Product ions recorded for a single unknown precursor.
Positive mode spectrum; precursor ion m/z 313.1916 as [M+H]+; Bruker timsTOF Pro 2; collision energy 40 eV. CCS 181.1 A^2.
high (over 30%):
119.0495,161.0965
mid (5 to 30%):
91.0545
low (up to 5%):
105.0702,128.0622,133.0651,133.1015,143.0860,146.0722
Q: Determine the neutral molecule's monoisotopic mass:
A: 312.1838
Q: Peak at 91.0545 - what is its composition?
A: C7H7+
Q: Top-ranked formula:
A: C19H24N2O2
Q: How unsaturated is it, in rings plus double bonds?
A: 9
Q: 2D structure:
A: CC1(C)Cc2cccc(CNCc3noc4c3CCCC4)c2O1
